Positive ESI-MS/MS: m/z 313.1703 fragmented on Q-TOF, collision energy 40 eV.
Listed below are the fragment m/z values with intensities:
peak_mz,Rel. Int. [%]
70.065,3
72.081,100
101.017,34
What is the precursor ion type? [M+H]+. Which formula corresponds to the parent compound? C14H24N4O2S. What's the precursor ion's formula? C14H25N4O2S+. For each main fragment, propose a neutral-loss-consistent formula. 101.017 C3H5N2S+; 72.081 C4H10N+; 70.065 C4H8N+. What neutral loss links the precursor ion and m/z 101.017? C11H20N2O2. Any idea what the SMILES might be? CC(C)CC(NC(=O)C(C)N(C)C)C(=O)Nc1nccs1.
